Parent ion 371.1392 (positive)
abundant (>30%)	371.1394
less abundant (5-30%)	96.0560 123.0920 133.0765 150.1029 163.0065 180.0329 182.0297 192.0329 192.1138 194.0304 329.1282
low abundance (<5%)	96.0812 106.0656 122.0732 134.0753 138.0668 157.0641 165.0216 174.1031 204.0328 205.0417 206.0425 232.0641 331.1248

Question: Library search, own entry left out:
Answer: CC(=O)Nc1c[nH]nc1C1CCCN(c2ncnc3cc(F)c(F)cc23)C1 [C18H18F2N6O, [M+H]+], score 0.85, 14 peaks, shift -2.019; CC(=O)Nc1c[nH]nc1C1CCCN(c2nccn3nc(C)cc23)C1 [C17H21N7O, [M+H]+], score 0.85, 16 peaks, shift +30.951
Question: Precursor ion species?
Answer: [M+H]+
Question: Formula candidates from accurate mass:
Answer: C18H19ClN6O (+2.8 ppm), C17H20F2N2O5 (-5.7 ppm), C13H16F6N6 (-5.8 ppm), C12H23ClF4N2O4 (+9.9 ppm); 104 CHNOPSFCl formulas within 10 ppm
Question: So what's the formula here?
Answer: C18H19ClN6O
Question: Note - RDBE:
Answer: 12
Question: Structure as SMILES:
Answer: CC(=O)Nc1c[nH]nc1C1CCCN(c2ncnc3cc(Cl)ccc23)C1
Question: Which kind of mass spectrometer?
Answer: Bruker timsTOF Pro 2
Question: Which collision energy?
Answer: stepped 20/40/60 eV
Question: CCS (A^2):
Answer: 183.5
